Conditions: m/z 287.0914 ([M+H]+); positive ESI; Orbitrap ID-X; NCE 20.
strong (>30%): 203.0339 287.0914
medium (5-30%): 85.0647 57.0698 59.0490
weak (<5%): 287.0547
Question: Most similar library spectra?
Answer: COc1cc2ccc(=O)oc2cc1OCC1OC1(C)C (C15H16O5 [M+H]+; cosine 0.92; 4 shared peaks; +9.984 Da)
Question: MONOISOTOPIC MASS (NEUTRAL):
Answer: 286.0841
Question: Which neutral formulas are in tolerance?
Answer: C16H14O5 (0.0 ppm), C9H20ClN2O4P (-2.8 ppm), C13H15FO6 (-4.0 ppm); 22 CHNOPSFCl formulas within 5 ppm
Question: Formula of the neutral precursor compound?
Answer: C16H14O5
Question: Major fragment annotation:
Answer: 203.0339 C11H7O4+, 85.0647 C5H9O+, 59.0490 C3H7O+, 57.0698 C4H9+
Question: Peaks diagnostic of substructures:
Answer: 57.0698 = butyl cation
Question: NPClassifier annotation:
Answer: Shikimates and Phenylpropanoids / Coumarins / Furocoumarins
Question: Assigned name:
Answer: (+)-Oxypeucedanin
Question: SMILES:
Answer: CC1(C)OC1COc1c2ccoc2cc2oc(=O)ccc12
